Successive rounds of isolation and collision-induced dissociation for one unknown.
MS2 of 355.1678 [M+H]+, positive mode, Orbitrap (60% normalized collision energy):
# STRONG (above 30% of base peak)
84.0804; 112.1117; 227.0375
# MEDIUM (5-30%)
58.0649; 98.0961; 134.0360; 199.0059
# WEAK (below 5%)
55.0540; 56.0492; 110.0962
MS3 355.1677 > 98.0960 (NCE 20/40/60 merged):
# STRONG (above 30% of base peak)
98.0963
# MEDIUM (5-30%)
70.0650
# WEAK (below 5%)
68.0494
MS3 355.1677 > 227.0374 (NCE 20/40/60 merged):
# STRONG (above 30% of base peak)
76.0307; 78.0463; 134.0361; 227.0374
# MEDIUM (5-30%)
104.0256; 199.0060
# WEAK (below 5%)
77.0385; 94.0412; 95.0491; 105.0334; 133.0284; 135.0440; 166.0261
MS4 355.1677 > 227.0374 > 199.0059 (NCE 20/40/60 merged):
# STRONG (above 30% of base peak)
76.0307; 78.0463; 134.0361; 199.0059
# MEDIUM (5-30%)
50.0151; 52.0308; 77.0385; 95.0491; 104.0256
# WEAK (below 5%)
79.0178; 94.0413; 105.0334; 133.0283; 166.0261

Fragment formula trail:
C17H27N2O4S+ -(C11H15NO4S)-> C6H12N+
C17H27N2O4S+ -(C7H16N2)-> C10H11O4S+ -(C2H4)-> C8H7O4S+
1. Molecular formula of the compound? C17H26N2O4S
2. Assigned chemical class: Benzenoids > Benzene and substituted derivatives > Benzenesulfonyl compounds
3. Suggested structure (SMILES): CCN1CCCC1CNC(=O)c1cc(S(=O)(=O)CC)ccc1OC
4. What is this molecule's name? Sultopride
